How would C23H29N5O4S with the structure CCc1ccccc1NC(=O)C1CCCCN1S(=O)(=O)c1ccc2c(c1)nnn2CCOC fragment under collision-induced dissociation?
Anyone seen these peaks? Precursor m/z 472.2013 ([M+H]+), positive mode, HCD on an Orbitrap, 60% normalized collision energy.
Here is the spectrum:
59.049 : 195
79.054 : 113
84.080 : 265
89.038 : 227
91.054 : 279
104.049 : 237
105.057 : 440
106.065 : 101
116.049 : 181
117.057 : 256
132.044 : 107
133.052 : 340
134.060 : 241
148.075 : 135
163.032 : 127
164.070 : 162
190.043 : 198
204.088 : 809
240.044 : 1000
323.117 : 114
